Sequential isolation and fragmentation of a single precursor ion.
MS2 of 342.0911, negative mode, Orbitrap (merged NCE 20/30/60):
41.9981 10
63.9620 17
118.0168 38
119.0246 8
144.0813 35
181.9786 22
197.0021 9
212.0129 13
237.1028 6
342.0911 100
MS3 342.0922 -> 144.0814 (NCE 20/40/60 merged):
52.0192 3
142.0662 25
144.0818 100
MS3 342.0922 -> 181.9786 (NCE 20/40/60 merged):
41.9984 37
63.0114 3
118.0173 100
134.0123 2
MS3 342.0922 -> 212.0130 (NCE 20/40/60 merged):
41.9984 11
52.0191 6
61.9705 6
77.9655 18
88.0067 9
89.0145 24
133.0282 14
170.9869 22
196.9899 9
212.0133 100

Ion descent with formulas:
C17H16N3O3S- -(C7H6N2O3S)-> C10H10N-
C17H16N3O3S- -(C11H14N)-> C6H2N2O3S-
C17H16N3O3S- -(C10H10)-> C7H6N3O3S-
Ion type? [M-H]-. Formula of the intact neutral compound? C17H17N3O3S. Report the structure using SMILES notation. Cc1ccc2c(c1)CCC2NS(=O)(=O)c1cnc2onc(C)c2c1.
